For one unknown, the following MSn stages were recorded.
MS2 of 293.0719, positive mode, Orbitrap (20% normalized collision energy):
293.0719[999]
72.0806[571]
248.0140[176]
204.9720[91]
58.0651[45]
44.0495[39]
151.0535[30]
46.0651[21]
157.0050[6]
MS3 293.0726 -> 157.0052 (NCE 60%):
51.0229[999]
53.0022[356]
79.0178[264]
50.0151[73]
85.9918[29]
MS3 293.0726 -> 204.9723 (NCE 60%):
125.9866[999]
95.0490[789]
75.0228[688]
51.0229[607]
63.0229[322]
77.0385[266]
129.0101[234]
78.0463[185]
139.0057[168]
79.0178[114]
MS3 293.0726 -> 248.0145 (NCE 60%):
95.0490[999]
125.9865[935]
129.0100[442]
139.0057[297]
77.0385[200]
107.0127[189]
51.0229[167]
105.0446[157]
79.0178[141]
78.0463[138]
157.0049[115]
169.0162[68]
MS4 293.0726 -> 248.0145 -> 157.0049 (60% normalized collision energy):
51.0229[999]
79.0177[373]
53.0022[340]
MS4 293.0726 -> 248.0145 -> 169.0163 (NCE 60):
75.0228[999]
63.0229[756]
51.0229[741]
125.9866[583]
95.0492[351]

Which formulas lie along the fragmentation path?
C11H18ClN2O3S+ -(C4H12N2)-> C7H6ClO3S+
C11H18ClN2O3S+ -(C2H7N)-> C9H11ClNO3S+
ADDUCT	[M+H]+
FORMULA	C11H17ClN2O3S
SMILES	O=S(=O)(NCCNCC)c1ccc(OC)c(Cl)c1
